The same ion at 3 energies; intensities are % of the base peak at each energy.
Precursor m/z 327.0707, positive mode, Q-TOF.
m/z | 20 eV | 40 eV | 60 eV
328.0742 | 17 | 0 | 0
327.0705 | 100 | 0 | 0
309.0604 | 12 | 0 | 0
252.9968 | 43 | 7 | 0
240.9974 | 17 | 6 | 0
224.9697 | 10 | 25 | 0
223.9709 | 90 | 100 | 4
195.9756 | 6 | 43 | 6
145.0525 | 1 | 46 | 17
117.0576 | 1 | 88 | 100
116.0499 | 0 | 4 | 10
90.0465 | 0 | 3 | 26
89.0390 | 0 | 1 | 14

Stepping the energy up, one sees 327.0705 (C14H20BrN2O2+) lose its lead to 117.0576 (C8H7N+).
Question: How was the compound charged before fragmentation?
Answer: [M+H]+
Question: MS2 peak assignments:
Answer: 309.0604 C14H18BrN2O+; 252.9968 C10H10BrN2O+; 240.9974 C9H10BrN2O+; 223.9709 C9H7BrNO+; 195.9756 C8H7BrN+; 145.0525 C9H7NO+; 117.0576 C8H7N+; 116.0499 C8H6N+
Question: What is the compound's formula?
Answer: C14H19BrN2O2
Question: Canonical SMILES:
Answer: CC(C)C(O)CNC(=O)c1cc(Br)cnc1C1CC1
Question: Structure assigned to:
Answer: 5-bromo-2-cyclopropyl-N-(2-hydroxy-3-methylbutyl)pyridine-3-carboxamide
